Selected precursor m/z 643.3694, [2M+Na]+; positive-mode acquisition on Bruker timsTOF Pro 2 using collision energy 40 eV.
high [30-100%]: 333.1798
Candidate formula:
C16H26N2O4
Proposed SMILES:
CCC1(C)CN(C(=O)NC(COC)c2ccc(C)o2)CCO1
